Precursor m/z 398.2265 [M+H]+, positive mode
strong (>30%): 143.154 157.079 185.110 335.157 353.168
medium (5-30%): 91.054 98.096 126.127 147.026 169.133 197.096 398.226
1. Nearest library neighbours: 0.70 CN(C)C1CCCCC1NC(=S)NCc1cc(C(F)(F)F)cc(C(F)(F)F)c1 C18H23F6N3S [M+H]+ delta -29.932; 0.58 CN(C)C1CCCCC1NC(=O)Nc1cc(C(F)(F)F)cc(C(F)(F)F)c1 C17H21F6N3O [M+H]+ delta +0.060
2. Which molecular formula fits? C23H31N3OS
3. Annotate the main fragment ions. 353.168 C21H25N2OS+, 335.157 C21H23N2S+, 185.110 C9H17N2S+, 157.079 C7H13N2S+, 143.154 C8H19N2+
4. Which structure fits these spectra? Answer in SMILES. CN(C)C1CCCCC1NC(=S)NC(c1ccccc1)C(O)c1ccccc1
5. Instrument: Orbitrap ID-X
6. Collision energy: NCE 30
